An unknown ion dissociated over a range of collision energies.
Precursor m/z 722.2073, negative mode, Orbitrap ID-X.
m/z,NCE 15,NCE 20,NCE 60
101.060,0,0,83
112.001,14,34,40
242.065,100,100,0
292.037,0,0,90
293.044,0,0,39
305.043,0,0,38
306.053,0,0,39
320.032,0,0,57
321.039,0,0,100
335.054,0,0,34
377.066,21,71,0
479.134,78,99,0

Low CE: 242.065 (C8H11F3NO4-) most intense. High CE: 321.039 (C18H9O6-) most intense.
1. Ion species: [M-H]-
2. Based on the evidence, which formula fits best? C34H36F3NO13
3. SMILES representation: CCCCC(=O)OCC(=O)C1(O)Cc2c(O)c3c(c(O)c2C(OC2CC(NC(=O)C(F)(F)F)C(O)C(C)O2)C1)C(=O)c1c(OC)cccc1C3=O
4. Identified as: Valrubicin
